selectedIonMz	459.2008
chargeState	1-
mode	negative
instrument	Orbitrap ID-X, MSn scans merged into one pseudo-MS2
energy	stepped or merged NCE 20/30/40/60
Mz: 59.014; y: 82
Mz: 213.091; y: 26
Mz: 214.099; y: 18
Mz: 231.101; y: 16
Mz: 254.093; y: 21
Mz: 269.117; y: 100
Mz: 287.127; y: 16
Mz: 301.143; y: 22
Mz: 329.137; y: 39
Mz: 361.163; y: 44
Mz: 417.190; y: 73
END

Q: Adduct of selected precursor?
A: [M-H]-
Q: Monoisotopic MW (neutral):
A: 460.2097
Q: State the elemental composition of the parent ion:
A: C25H31O8-
Q: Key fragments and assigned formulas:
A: 417.190 C23H29O7-; 361.163 C20H25O6-; 329.137 C19H21O5-; 301.143 C18H21O4-; 269.117 C17H17O3-; 254.093 C16H14O3-; 213.091 C14H13O2-; 59.014 C2H3O2-
Q: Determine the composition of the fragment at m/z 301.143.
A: C18H21O4-
Q: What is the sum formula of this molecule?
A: C25H32O8
Q: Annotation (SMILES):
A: c1c(C(C)C)cc(O)c2c1C(=O)C(OC(C)=O)C1C(C)(C(=O)OC)CCC(OC(C)=O)C21C
